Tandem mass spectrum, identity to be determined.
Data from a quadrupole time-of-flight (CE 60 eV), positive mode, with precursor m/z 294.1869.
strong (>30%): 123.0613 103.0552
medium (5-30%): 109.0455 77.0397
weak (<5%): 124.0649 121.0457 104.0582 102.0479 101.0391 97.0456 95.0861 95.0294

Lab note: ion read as [M+H]+, so M = 294.1869 - 1.0073 = 293.1796 Da.
Candidates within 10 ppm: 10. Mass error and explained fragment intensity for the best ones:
C17H24FNO2 +1.8 ppm, 96%
C20H23NO +5.7 ppm, 58%
C17H27NOS -5.8 ppm, 58%
C10H21F2N7O +7.0 ppm, 16%
C12H27N3O3S +7.9 ppm, 41%
m/z 123.0613 -> C8H8F+ (from C17H24FNO2); no match within C20H23NO.
Fragment-based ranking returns C17H24FNO2; error = +1.8 ppm, RDBE = 6.
Working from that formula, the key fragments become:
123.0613 C8H8F+, loss of C9H17NO2
109.0455 C7H6F+, loss of C10H19NO2; fluorobenzyl
Putative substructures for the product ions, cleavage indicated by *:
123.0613 *C(C)c1ccc(F)cc1
109.0455 *C(*)c1ccc(F)cc1
Note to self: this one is CC1CC(CNC(=O)CC(C)c2ccc(F)cc2)C(C)O1, C17H24FNO2.
